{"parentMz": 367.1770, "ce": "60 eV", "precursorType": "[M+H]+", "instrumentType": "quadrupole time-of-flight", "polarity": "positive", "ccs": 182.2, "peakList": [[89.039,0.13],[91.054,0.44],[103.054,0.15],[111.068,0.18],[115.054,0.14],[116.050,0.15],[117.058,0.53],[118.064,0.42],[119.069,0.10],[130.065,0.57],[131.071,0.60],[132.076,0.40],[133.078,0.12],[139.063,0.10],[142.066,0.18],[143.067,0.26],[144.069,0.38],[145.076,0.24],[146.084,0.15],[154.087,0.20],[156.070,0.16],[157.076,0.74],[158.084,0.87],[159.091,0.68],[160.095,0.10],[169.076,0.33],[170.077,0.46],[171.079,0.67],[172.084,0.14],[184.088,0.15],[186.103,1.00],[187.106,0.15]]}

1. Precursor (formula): C20H23N4O3+
2. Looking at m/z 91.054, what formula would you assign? C7H7+
3. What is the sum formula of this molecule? C20H22N4O3
4. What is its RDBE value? 12
5. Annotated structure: COc1cc(NC(=O)CNc2cc(-n3cccn3)ccc2C)cc(OC)c1
